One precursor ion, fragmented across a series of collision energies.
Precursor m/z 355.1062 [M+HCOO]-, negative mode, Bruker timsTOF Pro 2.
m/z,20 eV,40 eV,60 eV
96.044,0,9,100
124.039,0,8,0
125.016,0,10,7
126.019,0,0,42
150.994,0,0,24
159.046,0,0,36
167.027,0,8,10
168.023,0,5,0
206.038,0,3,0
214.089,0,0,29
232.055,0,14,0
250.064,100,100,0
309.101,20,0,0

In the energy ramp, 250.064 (C13H13ClNO2-) starts as the base peak and 96.044 (C5H6NO-) ends as it.
Question: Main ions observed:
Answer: 309.101 C15H18ClN2O3-, 250.064 C13H13ClNO2-, 232.055 C13H11ClNO-, 214.089 C13H12NO2-, 150.994 C8H4ClO-, 126.019 C5H4NO3-, 125.016 C7H6Cl-, 96.044 C5H6NO-
Question: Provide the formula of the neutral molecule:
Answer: C15H19ClN2O3
Question: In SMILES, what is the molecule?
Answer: Cc1ccc(Cl)cc1C(=O)N1CCCC(O)(CC(N)=O)C1
Question: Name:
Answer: 2-[1-(5-chloro-2-methylbenzoyl)-3-hydroxypiperidin-3-yl]acetamide
